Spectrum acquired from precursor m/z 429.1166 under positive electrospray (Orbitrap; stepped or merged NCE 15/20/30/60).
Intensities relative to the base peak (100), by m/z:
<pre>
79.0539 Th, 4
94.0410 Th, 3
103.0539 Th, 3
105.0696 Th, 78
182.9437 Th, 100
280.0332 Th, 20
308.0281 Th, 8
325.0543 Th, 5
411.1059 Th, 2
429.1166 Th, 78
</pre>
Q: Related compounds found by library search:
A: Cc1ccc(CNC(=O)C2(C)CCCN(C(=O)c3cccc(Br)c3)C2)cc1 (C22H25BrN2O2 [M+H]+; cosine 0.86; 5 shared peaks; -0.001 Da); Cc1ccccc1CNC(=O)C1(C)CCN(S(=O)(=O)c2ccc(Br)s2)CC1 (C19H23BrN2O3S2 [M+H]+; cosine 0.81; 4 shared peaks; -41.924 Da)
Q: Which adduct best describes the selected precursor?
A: [M+H]+
Q: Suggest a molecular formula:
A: C22H25BrN2O2
Q: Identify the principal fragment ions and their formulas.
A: 325.0543 C14H18BrN2O2+; 308.0281 C14H15BrNO2+; 280.0332 C13H15BrNO+; 182.9437 C7H4BrO+; 105.0696 C8H9+; 94.0410 C6H6O+; 79.0539 C6H7+
Q: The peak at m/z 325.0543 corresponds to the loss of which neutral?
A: C8H8
Q: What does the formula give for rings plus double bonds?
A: 11
Q: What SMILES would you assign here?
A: c1ccc(CNC(=O)C2(C)CCCN(C(=O)c3ccccc3Br)C2)c(C)c1
